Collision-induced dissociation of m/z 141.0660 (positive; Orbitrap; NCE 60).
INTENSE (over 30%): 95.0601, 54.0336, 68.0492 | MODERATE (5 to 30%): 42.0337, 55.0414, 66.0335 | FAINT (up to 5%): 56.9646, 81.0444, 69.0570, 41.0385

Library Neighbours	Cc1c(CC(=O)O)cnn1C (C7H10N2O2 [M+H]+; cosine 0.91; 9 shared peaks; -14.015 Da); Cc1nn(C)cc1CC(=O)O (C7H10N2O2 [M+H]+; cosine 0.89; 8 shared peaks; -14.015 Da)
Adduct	[M+H]+
Neutral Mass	140.0586
Formula	C6H8N2O2
Fragments	95.0601 C5H7N2+, 66.0335 C4H4N+
Neutral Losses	CH2O2 (formic acid (or H2O + CO)) to 95.0601
Name	2-(1-methyl-1H-pyrazol-4-yl)acetic acid
Smiles	Cn1cc(CC(=O)O)cn1
